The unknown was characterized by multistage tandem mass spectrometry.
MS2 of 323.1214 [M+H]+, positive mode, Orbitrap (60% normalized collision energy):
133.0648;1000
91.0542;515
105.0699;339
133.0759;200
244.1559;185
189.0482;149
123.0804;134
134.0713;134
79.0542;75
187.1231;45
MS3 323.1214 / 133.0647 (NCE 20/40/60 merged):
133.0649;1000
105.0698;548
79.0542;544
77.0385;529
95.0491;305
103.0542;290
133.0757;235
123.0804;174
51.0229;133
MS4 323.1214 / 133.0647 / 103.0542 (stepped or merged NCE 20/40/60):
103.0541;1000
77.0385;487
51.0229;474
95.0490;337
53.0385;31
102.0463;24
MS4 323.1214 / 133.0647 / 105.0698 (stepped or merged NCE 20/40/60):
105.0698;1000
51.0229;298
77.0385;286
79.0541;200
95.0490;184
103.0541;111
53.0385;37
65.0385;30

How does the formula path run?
C19H19N2OS+, minus C10H10N2S gives C9H9O+, minus CH2O gives C8H7+
C19H19N2OS+, minus C10H10N2S gives C9H9O+, minus CO gives C8H9+
1. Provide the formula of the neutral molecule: C19H18N2OS
2. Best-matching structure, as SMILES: Cc1nc(-c2ccc(NC(=O)c3ccc(C)c(C)c3)cc2)cs1
